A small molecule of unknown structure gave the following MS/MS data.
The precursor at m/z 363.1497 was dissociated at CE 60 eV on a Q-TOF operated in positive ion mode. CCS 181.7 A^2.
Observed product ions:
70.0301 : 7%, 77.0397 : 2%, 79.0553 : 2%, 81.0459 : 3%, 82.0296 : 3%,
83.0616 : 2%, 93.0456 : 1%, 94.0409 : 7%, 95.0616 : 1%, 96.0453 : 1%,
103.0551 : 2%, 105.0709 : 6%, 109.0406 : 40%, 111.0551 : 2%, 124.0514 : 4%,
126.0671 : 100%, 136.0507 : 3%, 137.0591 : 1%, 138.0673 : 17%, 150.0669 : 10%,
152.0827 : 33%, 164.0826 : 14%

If [M+H]+ is correct, the neutral compound is 363.1497 - 1.0073 = 362.1424 Da.
Accurate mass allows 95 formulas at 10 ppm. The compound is C17H22N4O3S (+3.2 ppm, 9 rings plus double bonds).
Given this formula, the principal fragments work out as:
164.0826 C8H10N3O+, loss of C9H13NO2S
152.0827 C7H10N3O+, loss of C10H13NO2S
150.0669 C7H8N3O+, loss of C10H15NO2S
138.0673 C6H8N3O+, loss of C11H15NO2S
126.0671 C5H8N3O+, loss of C12H15NO2S
124.0514 C5H6N3O+, loss of C12H17NO2S
109.0406 C5H5N2O+, loss of C12H18N2O2S
105.0709 C8H9+, loss of C9H14N4O3S
94.0409 C4H4N3+, loss of C13H19NO3S
Parts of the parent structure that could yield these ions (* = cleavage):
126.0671 *N(*)c1nccc(OC)n1
124.0514 *N(*)c1nccc(OC)n1
109.0406 *c1nccc(OC)n1
105.0709 *c1cc(C)ccc1C
Best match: 2-[4-(2,5-dimethylbenzenesulfonyl)piperazin-1-yl]-4-methoxypyrimidine (C17H22N4O3S), SMILES COc1ccnc(N2CCN(S(=O)(=O)c3cc(C)ccc3C)CC2)n1
